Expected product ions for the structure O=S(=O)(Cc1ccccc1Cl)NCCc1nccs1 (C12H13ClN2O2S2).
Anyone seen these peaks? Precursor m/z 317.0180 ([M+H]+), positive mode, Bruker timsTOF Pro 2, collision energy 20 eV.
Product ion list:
100.022 34
125.016 100
154.042 17
224.031 15
253.057 11
317.019 33
CCS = 164.0
